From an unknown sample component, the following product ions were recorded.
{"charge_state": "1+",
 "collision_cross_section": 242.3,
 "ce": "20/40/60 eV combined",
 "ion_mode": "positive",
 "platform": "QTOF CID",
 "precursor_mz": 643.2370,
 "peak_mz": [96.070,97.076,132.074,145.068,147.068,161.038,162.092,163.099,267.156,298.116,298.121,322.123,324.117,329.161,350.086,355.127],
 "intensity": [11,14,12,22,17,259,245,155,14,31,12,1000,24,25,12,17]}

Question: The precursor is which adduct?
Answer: [2M+H]+
Question: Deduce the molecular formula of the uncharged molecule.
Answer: C15H19N3O3S
Question: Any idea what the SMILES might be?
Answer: Cc1ccc2c(c1)OC(C)CN2S(=O)(=O)c1c(C)n[nH]c1C
Question: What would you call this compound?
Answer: 4-[(3,5-dimethyl-1H-pyrazol-4-yl)sulfonyl]-2,7-dimethyl-3,4-dihydro-2H-1,4-benzoxazine
